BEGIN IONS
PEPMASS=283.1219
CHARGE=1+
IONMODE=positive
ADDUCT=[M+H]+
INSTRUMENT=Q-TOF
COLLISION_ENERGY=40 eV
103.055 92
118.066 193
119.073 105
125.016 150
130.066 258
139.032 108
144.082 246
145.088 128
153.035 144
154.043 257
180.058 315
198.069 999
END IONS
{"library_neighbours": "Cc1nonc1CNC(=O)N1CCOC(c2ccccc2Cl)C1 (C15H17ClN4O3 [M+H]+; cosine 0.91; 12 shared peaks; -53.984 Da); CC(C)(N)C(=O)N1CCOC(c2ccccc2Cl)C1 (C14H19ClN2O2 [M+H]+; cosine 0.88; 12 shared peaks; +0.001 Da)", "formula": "C14H19ClN2O2", "smiles": "c1(Cl)ccccc1C1CN(C(=O)C(N)CC)CCO1"}
